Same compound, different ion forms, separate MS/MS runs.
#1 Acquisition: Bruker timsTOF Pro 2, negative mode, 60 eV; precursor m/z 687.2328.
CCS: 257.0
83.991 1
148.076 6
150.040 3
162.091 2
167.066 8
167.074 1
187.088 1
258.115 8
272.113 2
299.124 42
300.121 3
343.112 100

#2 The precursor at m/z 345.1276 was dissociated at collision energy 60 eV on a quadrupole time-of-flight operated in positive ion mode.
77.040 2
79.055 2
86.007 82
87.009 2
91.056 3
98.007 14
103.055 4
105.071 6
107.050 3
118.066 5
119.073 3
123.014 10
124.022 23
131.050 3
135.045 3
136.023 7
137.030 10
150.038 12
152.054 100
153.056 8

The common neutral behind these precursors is 344.1200 from 687.2328 as [2M-H]-; 344.1203 from 345.1276 as [M+H]+.
{"formula": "C18H20N2O3S", "fragments": "from the [M+H]+ precursor, 152.054 C8H10NS+, 150.038 C8H8NS+, 124.022 C6H6NS+, 98.007 C4H4NS+, 86.007 C3H4NS+", "smiles": "O=C(CCc1ccc(C(=O)O)cc1)NC1(c2nccs2)CCCC1"}
